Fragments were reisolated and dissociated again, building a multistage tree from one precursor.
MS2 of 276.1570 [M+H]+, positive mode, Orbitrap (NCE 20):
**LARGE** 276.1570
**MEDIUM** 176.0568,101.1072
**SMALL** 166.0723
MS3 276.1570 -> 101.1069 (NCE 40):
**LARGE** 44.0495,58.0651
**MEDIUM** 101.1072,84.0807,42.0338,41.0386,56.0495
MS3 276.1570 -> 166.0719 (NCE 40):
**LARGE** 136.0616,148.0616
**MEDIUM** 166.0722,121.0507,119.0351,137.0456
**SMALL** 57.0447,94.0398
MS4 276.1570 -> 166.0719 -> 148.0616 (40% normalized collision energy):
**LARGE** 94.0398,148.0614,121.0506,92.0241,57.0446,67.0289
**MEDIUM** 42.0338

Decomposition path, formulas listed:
C12H18N7O+ -(C7H5N5O)-> C5H13N2+
Formula: C12H17N7O
Smiles: CC1CNCCN1C(=O)Cn1cnc2c(N)ncnc21
